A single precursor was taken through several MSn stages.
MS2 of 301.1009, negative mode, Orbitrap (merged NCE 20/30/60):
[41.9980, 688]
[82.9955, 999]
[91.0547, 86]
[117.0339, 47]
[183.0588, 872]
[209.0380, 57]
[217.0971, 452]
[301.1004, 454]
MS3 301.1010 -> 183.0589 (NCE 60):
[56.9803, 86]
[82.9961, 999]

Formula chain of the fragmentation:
C16H17N2O2S- -(C8H6O)-> C8H11N2OS-
Ion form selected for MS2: [M-H]-
Composition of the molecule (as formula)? C16H18N2O2S
What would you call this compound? N-{3-[(phenylacetyl)amino]propyl}thiophene-2-carboxamide
Canonical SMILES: c1ccsc1C(=O)NCCCNC(=O)Cc1ccccc1
